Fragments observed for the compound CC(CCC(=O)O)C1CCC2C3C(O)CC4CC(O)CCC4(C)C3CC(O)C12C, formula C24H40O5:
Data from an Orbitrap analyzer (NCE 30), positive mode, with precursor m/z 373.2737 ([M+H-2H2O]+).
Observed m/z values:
strong (>30%): 145.101 [C11H13+] 159.116 [C12H15+] 199.148 [C15H19+] 213.163 [C16H21+] 245.153 [C16H21O2+] 355.263 [C24H35O2+]
medium (5-30%): 81.069 [C6H9+] 95.085 [C7H11+] 107.085 [C8H11+] 109.100 [C8H13+] 133.101 [C10H13+] 147.116 [C11H15+] 161.132 [C12H17+] 185.132 [C14H17+] 209.132 227.143 [C16H19O+] 227.179 [C17H23+] 254.202 [C19H26+] 273.185 [C18H25O2+]
